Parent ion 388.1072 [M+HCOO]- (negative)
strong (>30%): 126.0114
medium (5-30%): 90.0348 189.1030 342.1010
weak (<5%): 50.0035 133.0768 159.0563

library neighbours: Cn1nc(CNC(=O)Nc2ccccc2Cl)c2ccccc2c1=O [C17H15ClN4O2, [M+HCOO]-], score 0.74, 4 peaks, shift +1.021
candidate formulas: C9H20ClFN7O2P (+0.4 ppm), C18H18ClN3O2 (+0.7 ppm), C11H18ClN9S (-1.3 ppm), C16H22FNO2S2 (+4.1 ppm); 32 CHNOPSFCl formulas within 5 ppm
formula: C18H18ClN3O2
groups: lactam; urea; benzene ring; aryl chloride
smiles: O=C(Nc1cccc(N2CCCCC2=O)c1)Nc1ccccc1Cl
instrument: Orbitrap ID-X, MSn scans merged into one pseudo-MS2
collision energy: merged NCE 15/20/40/60
